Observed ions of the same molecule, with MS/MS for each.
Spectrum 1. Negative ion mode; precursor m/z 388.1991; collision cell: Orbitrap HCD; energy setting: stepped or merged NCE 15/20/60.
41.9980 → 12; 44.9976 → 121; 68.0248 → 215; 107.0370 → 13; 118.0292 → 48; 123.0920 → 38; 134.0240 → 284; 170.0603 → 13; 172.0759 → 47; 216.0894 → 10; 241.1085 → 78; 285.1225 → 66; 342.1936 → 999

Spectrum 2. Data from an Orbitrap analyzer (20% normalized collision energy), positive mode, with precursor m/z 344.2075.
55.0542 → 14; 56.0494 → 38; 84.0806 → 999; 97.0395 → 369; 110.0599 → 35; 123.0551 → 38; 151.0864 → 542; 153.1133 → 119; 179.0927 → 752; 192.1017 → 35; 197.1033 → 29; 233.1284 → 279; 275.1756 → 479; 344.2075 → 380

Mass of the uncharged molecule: 343.2009 from 388.1991 as [M+HCOO]-, 343.2002 from 344.2075 as [M+H]+.
formula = C18H25N5O2
fragments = from the [M+HCOO]- precursor, 342.1936 C18H24N5O2-; 241.1085 C13H13N4O-; 118.0292 C7H4NO-; 68.0248 C2H2N3-
smiles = CCCCOc1ccc(NC(=O)N2CCC(n3ccnn3)CC2)cc1
